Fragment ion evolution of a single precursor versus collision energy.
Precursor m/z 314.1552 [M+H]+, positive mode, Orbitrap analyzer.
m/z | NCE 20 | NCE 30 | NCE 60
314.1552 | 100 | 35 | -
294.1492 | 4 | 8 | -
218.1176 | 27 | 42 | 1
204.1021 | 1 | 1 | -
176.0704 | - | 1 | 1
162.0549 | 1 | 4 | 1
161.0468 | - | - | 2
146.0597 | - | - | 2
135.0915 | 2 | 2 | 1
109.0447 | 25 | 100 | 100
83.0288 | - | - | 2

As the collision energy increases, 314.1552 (C19H21FNO2+) gives way to 109.0447 (C7H6F+) as the dominant ion.
{"fragments": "218.1176 C13H16NO2+, 109.0447 C7H6F+", "formula": "C19H20FNO2", "smiles": "CCCOc1cccc2c1CCN(Cc1ccc(F)cc1)C2=O"}
